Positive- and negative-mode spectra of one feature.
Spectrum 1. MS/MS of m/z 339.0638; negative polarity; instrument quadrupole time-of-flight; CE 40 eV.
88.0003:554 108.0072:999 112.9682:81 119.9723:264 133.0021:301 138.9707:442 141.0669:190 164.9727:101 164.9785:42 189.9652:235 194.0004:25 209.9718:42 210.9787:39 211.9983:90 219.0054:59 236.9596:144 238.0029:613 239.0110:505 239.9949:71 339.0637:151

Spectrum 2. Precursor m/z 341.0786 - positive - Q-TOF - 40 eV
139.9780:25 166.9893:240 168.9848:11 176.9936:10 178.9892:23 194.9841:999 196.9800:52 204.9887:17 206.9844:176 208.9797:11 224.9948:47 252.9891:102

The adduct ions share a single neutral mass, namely 340.0711 from 339.0638 as [M-H]-; 340.0713 from 341.0786 as [M+H]+.
1. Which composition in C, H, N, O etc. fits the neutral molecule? C12H15F3N2O4S
2. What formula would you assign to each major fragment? from the [M+H]+ precursor, 252.9891 C7H4F3N2O3S+, 224.9948 C6H4F3N2O2S+, 206.9844 C6H2F3N2OS+, 194.9841 C5H2F3N2OS+
3. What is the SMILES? CCOC(=O)c1nc(NC(=O)COC(C)C)sc1C(F)(F)F
